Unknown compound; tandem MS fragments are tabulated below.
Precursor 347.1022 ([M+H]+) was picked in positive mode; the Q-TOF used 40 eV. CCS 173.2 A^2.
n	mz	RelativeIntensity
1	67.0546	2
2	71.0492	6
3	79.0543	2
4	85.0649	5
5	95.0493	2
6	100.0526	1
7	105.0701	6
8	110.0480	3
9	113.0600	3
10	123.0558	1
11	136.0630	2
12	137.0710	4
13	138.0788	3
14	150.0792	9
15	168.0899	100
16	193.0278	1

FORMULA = C15H14F4N2O3
SMILES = Fc1ccc(OCc2nnc(C3CCCOC3)o2)cc1C(F)(F)F
